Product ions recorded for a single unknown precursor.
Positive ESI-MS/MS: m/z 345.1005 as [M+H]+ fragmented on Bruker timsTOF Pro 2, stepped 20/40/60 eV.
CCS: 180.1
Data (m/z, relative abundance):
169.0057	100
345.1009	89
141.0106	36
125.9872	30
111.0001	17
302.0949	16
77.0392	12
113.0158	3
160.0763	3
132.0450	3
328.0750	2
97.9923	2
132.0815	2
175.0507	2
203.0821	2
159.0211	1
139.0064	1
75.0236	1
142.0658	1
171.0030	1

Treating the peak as [M+H]+ leaves a neutral of 345.1005 - 1.0073 = 344.0932 Da.
Of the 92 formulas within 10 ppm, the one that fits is C18H17ClN2O3 (+1.3 ppm, RDBE 11).
Key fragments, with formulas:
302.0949 C17H17ClNO2+, loss of isocyanic acid (CHNO)
169.0057 C8H6ClO2+, loss of C10H12N2O
141.0106 C7H6ClO+, loss of C11H12N2O2
125.9872 C6H3ClO+, loss of C12H15N2O2
111.0001 C6H4Cl+, loss of C12H14N2O3
Candidate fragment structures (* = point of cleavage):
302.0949 *c1cccc2c1CCCN2C(=O)c1cc(Cl)cc(OC)c1
169.0057 *C(=O)c1cc(Cl)cc(OC)c1
141.0106 *c1cc(Cl)cc(OC)c1
125.9872 *Oc1cc(*)cc(Cl)c1
This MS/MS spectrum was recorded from COc1cc(Cl)cc(C(=O)N2CCCc3c(C(N)=O)cccc32)c1, which has the formula C18H17ClN2O3.
